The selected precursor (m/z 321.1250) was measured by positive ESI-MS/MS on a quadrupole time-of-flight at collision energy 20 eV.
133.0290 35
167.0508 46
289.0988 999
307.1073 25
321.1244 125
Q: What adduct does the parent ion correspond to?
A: [M+H]+
Q: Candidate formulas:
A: C16H17FN2O4 (+1.5 ppm), C10H21N6O2PS (-2.2 ppm), C11H20N4O5S (+7.1 ppm); 58 CHNOPSFCl formulas within 10 ppm
Q: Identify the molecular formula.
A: C16H17FN2O4
Q: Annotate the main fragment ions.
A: 289.0988 C15H14FN2O3+, 167.0508 C9H8FO2+
Q: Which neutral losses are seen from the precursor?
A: CH4O (methanol) to 289.0988
Q: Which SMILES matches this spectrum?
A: COC(=O)c1ccc(F)c(CNC(=O)Cc2c(C)noc2C)c1
